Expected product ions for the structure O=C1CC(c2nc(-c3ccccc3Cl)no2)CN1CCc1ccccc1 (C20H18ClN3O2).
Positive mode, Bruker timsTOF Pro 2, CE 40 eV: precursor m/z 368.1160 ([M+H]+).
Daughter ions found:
strong (>30%): 105.071
medium (5-30%): 188.108 134.097 103.055 77.040
weak (<5%): 153.022 117.071 79.055
